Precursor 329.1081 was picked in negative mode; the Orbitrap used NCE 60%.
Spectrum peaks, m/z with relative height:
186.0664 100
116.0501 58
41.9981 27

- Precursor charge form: [M-H]-
- Composition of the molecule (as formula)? C16H18N4O2S
- Peak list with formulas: 116.0501 C8H6N-, 41.9981 CNO-
- Can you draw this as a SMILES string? O=C(Nc1nnc(C2CCOCC2)s1)N1Cc2ccccc2C1
